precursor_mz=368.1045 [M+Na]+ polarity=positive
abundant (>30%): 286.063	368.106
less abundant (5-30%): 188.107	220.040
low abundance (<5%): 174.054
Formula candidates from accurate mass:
C17H17ClFN5 (-1.1 ppm), C17H19N3O3S (+1.6 ppm), C11H22Cl2FN5O2 (+5.3 ppm), C12H17F2N7OS (-8.9 ppm); 73 CHNOPSFCl formulas within 10 ppm
Composition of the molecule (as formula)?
C17H19N3O3S
Can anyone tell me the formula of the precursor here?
C17H19N3NaO3S+
Peak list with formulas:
286.063 C12H13N3NaO2S+
SMILES:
COc1ccc(-c2noc(C3CSCN3C(=O)C3CCC3)n2)cc1
Instrument:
Bruker timsTOF Pro 2
Collision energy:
20 eV
Collision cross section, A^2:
190.8
